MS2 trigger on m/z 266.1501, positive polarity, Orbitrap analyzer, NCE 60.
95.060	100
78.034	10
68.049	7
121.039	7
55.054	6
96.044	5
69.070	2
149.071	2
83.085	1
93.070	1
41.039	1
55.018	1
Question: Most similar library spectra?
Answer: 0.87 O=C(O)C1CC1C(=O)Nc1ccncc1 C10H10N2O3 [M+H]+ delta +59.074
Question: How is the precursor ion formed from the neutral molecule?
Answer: [M+H]+
Question: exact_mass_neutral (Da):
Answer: 265.1426
Question: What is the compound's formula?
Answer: C13H19N3O3
Question: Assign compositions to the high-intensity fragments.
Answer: 95.060 C5H7N2+; 78.034 C5H4N+; 68.049 C4H6N+
Question: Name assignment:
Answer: pyroxamide
Question: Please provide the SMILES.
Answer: O=C(CCCCCCC(=O)Nc1cccnc1)NO
